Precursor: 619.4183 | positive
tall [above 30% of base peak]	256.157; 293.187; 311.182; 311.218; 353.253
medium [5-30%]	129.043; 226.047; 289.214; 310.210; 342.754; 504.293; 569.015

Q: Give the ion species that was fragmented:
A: [2M+H]+
Q: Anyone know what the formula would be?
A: C16H27N3O3
Q: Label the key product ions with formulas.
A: 293.187 C16H25N2O3+
Q: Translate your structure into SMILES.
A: CC1(C)CN(C(=O)C2(C3(O)CNC3)CCC2)CC2(CNC2)O1
Q: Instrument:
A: Bruker timsTOF Pro 2
Q: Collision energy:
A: 40 eV
Q: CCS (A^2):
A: 246.8
